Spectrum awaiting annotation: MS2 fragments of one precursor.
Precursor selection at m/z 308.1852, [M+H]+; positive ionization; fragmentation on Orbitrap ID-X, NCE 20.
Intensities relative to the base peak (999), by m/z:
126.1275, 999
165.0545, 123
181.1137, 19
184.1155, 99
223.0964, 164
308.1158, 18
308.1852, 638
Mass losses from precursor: C5H11N (piperidine) to 223.0964
What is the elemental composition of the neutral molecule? C17H25NO4
Putative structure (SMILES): COc1ccc(C(=O)OC(C)CN2CCCCC2)cc1OC
Library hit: 1-methyl-2-(1-piperidinyl)ethyl 3,4-dimethoxybenzoate
